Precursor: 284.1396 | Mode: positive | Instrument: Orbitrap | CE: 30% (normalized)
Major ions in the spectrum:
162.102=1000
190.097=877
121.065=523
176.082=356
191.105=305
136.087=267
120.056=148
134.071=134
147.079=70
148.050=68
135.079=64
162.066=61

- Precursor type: [M+H]+
- Neutral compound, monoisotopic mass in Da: 283.1321
- Any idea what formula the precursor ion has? C16H18N3O2+
- Elemental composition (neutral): C16H17N3O2
- What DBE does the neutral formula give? 10
- Groups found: amide, benzene ring
- Connectivity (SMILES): CC(Oc1ccccc1)C(=O)Nc1nccnc1C1CC1
